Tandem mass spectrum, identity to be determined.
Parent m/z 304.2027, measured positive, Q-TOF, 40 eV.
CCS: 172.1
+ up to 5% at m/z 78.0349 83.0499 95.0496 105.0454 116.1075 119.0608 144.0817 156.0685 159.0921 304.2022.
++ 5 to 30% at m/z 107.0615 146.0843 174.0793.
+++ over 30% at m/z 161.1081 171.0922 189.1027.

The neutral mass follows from [M+H]+ as 304.2027 - 1.0073 = 303.1954 Da.
Within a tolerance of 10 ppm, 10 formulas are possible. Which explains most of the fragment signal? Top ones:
C14H26FN3O3 -1.3 ppm, 7%
C17H25N3O2 +2.5 ppm, 96%
C12H26ClN7 +5.3 ppm, 49%
C12H25F4N3O +6.8 ppm, 5%
C10H22FN9O +7.5 ppm, 78%
Record: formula C17H25N3O2; mass accuracy +2.5 ppm; RDBE 7; chosen by fragment support.
Fragment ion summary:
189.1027 C11H13N2O+, loss of C6H13NO
174.0793 C10H10N2O+, loss of C7H16NO
171.0922 C11H11N2+, loss of C6H15NO2
161.1081 C10H13N2+, loss of C7H13NO2
107.0615 C6H7N2+, loss of C11H19NO2
Final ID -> CC1CN(c2ccccn2)CC1C(=O)N(C)CC1CC(O)C1 | C17H25N3O2
